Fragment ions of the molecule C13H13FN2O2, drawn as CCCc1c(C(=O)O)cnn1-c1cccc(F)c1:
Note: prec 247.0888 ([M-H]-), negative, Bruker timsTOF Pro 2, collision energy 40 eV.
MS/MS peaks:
INTENSE (above 30% of base peak)	110.041, 134.041, 175.067 [C10H8FN2-]
MODERATE (5-30%)	75.024 [C6H3-], 81.047, 109.078, 174.058
FAINT (below 5%)	81.045 [C4H5N2-], 90.034 [C6H4N-], 95.029 [C6H4F-], 95.032 [C6H4F-], 146.042 [C9H5FN-], 174.066
